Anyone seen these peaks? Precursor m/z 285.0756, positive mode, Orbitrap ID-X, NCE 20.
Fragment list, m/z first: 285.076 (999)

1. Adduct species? [M+H]+
2. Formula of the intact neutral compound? C16H12O5
